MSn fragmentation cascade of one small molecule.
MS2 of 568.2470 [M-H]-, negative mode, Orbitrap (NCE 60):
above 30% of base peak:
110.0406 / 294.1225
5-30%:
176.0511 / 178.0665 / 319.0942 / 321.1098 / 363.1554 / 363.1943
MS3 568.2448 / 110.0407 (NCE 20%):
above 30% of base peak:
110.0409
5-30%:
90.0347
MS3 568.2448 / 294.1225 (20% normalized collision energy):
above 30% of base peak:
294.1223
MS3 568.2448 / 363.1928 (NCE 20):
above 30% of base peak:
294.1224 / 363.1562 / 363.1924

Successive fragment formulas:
C31H31FN7O3-, minus C25H26N6O3 gives C6H5FN-
C31H31FN7O3-, minus C14H15FN4O gives C17H16N3O2-
C31H31FN7O3-, minus C11H8FNO2 gives C20H23N6O-
Provide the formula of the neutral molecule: C31H32FN7O3
Best-matching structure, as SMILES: CN(C)C(=O)c1cc2cnc(Nc3ccc(NC(=O)C4(C(=O)Nc5ccc(F)cc5)CC4)cc3)nc2n1C1CCCC1
Library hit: CDK9-IN-8
